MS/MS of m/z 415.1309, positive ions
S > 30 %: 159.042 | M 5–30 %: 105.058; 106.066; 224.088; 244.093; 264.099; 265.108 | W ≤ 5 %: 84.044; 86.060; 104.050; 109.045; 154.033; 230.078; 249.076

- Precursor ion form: [M+H]+
- What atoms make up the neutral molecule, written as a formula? C19H21F3N2O3S
- Precursor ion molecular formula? C19H22F3N2O3S+
- Fragment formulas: 264.099 C15H13F3N+, 224.088 C15H11FN+, 159.042 C8H6F3+, 106.066 C7H8N+, 105.058 C7H7N+
- Neutral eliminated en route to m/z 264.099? C4H9NO3S
- Structure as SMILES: Cc1ccc(NCc2ccccc2C(F)(F)F)cc1S(=O)(=O)N1CCOCC1
- Instrument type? Bruker timsTOF Pro 2
- Which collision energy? 40 eV
- Collision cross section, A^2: 193.0
